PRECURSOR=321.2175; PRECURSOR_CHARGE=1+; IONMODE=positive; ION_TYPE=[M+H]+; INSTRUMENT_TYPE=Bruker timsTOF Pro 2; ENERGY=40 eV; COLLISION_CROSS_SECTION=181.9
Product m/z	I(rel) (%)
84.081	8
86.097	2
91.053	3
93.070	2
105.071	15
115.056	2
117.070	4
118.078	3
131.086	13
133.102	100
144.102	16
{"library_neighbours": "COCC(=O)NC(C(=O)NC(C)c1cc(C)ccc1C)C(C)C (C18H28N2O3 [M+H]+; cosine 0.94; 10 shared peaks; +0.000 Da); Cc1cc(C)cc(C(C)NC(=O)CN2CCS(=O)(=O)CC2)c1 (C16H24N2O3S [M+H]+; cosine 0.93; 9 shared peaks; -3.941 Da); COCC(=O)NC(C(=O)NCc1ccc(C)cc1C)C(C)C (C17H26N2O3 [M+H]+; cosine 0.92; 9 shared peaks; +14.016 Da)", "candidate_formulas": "C18H28N2O3 (+0.7 ppm), C16H30F2N2S (+1.4 ppm), C18H28F4 (-7.8 ppm), C14H24N8O (+9.1 ppm); 15 CHNOPSFCl formulas within 10 ppm", "formula": "C18H28N2O3", "groups": "amide, methoxy, benzene ring", "smiles": "O=C(NC(C)c1cccc(C)c1C)C(NC(=O)COC)C(C)C"}
